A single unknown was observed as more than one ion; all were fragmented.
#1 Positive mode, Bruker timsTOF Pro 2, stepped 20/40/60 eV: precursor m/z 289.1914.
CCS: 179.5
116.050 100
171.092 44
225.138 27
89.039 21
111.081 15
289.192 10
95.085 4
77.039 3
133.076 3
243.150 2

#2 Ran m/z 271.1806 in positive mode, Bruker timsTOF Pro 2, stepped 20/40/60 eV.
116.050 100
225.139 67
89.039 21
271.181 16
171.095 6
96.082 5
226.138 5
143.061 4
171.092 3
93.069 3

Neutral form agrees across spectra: 288.1841 from 289.1914 as [M+H]+; 288.1839 from 271.1806 as [M+H-H2O]+.
{"formula": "C17H24N2O2", "fragments": "from the [M+H-H2O]+ precursor, 226.138 C16H18O+, 225.139 C15H17N2+, 116.050 C8H6N+, 96.082 C6H10N+, 89.039 C7H5+", "smiles": "CCOC1CC(O)(CNCc2ccc(C#N)cc2)C1(C)C"}
